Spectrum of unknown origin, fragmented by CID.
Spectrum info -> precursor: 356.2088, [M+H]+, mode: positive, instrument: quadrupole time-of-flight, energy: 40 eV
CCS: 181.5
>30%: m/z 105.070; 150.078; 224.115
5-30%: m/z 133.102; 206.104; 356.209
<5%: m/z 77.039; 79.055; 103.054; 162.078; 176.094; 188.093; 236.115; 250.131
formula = C19H25N5O2
smiles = Cc1ccc(CC(C)N(C)c2ncnc3c2ncn3C(CO)CO)cc1
